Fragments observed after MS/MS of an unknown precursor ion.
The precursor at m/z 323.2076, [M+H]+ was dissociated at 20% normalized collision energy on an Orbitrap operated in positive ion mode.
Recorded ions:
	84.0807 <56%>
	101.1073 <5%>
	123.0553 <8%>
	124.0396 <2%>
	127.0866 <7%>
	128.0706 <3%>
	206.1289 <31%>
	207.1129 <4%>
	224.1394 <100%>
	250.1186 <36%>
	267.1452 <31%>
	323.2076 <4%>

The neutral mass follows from [M+H]+ as 323.2076 - 1.0073 = 322.2003 Da.
Formula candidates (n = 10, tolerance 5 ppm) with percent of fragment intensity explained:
C14H28F2N4S +0.2 ppm, 45%
C16H26N4O3 -0.5 ppm, 100%
C11H27ClN8O +2.1 ppm, 61%
C10H27N8O2P +2.7 ppm, 73%
C9H23FN10O2 +4.3 ppm, 73%
On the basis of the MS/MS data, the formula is C16H26N4O3 (-0.5 ppm; 6 rings and double bonds).
Fragment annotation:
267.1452 C12H19N4O3+, loss of butene (C4H8)
250.1186 C12H16N3O3+, loss of C4H11N
224.1394 C11H18N3O2+, loss of C5H9NO
206.1289 C11H16N3O+, loss of C5H11NO2
127.0866 C6H11N2O+, loss of C10H16N2O2
123.0553 C6H7N2O+, loss of C10H20N2O2
84.0807 C5H10N+, loss of C11H17N3O3; tetrahydropyridinium (piperidine type)
Substructures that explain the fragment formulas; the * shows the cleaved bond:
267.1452 *NC(=O)N1CCC(NC(=O)Cc2cc(C)on2)CC1
250.1186 *C(=O)N1CCC(NC(=O)Cc2cc(C)on2)CC1
84.0807 *C1CCN(*)CC1
Best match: C1CC(NC(=O)Cc2cc(C)on2)CCN1C(=O)NC(C)(C)C [C16H26N4O3]
